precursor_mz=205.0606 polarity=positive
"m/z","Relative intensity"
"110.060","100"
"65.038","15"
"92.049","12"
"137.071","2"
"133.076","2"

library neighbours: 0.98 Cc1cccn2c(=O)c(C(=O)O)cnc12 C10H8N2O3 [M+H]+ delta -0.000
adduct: [M+H]+
neutral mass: 204.0535
candidate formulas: C8H10F2N2S (+0.2 ppm), C10H8N2O3 (-0.8 ppm), C7H12ClF3O (+2.2 ppm), C6H12F3O2P (+3.1 ppm); 5 CHNOPSFCl formulas within 5 ppm
formula: C10H8N2O3
smiles: Cc1ccn2c(=O)c(C(=O)O)cnc2c1
name: 8-methyl-4-oxo-4H-pyrido[1,2-a]pyrimidine-3-carboxylic acid
instrument: Orbitrap ID-X
collision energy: NCE 60%
